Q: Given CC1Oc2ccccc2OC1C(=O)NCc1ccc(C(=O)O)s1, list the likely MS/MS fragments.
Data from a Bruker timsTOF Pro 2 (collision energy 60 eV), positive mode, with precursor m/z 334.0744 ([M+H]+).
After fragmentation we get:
113.006(100) <C5H5OS+>
141.001(54) <C6H5O2S+>
97.011(48) <C5H5S+>
85.011(26) <C4H5S+>
103.055(12) <C8H7+>
77.039(8) <C6H5+>
121.029(6) <C7H5O2+>
68.980(4)
94.995(4) <C5H3S+>
149.060(3) <C9H9O2+>
121.065(3) <C8H9O+>
91.054(3) <C7H7+>
CCS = 177.5
